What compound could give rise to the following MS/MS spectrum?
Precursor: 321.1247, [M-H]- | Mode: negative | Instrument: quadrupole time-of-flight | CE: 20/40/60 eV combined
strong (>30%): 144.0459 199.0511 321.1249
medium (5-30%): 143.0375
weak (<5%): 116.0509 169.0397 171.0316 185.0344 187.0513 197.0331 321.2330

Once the [M-H]- adduct is accounted for, M = 321.1247 + 1.0073 = 322.1320 Da.
Q: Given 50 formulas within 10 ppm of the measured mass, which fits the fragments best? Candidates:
C19H18N2O3 +0.7 ppm, 99%
C12H18N8OS -1.4 ppm, 99%
C14H19ClN6O +3.4 ppm, 100%
C13H19N6O2P +3.9 ppm, 100%
Tied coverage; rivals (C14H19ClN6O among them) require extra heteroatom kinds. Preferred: C19H18N2O3, +0.7 ppm, RDBE 12.
Here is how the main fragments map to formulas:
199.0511 C11H7N2O2-, loss of C8H10O
187.0513 C10H7N2O2-, loss of C9H10O
169.0397 C10H5N2O-, loss of C9H12O2
144.0459 C9H6NO-, loss of C10H11NO2
143.0375 C9H5NO-, loss of C10H12NO2
116.0509 C8H6N-, loss of C11H11NO3
Substructure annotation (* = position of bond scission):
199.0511 *CNC(=O)c1c[nH]c(=O)c2ccccc12
187.0513 *NC(=O)c1c[nH]c(=O)c2ccccc12
144.0459 *c1c[nH]c(=O)c2ccccc12
143.0375 *c1c[nH]c(=O)c2ccccc12
Verdict: COc1ccc(CCNC(=O)c2c[nH]c(=O)c3ccccc23)cc1 (formula C19H18N2O3).
